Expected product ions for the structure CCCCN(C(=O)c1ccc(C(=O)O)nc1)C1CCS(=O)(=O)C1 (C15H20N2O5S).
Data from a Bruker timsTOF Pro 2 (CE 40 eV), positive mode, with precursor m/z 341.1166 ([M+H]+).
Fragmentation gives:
INTENSE (above 30% of base peak) | 162.022 [C5H8NO3S+]
MODERATE (5-30%) | 78.034 [C5H4N+] 106.029 [C6H4NO+] 119.017 [C4H7O2S+] 122.025 [C6H4NO2+] 150.019 [C7H4NO3+]
FAINT (below 5%) | 218.086 [C9H16NO3S+] 295.113 [C14H19N2O3S+]
